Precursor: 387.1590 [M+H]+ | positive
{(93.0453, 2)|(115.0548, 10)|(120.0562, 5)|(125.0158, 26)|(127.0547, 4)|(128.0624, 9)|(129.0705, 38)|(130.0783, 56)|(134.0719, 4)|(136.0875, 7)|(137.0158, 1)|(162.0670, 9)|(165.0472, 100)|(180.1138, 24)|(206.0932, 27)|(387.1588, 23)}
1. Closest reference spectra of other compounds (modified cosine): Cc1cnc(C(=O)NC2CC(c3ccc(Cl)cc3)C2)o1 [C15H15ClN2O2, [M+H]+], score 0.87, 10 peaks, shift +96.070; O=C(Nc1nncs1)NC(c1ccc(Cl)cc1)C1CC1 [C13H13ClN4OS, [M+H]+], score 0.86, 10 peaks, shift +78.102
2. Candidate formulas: C17H32ClFO2S2 (+0.2 ppm), C20H23ClN4O2 (+2.0 ppm), C17H26F4O3S (-5.6 ppm), C18H27O7P (+5.9 ppm), C12H24ClFN6O5 (+9.5 ppm); 112 CHNOPSFCl formulas within 10 ppm
3. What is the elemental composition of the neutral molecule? C20H23ClN4O2
4. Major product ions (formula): 206.0932 C10H12N3O2+, 180.1138 C9H14N3O+, 165.0472 C10H10Cl+, 130.0783 C10H10+, 129.0705 C10H9+, 128.0624 C10H8+, 125.0158 C7H6Cl+, 115.0548 C9H7+
5. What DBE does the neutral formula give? 11
6. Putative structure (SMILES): n1cccc(NC(=O)NC(c2ccc(Cl)cc2)C2CC2)c1N1CCOCC1
7. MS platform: Bruker timsTOF Pro 2
8. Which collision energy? stepped 20/40/60 eV
9. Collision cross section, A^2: 190.9
